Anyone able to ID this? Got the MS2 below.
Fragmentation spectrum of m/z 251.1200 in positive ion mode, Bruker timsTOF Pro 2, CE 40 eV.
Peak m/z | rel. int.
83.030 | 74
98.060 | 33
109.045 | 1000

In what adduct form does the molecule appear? [M+H]+
MolecularFormula: C13H15FN2O2
Inferred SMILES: c1cccc(CN2C(=O)NC(C)C(C)C2=O)c1F
